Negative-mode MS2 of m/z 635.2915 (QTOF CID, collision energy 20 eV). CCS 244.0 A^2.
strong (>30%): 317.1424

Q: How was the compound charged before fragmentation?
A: [2M-H]-
Q: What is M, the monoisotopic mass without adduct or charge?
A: 318.1492
Q: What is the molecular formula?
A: C16H19FN4O2
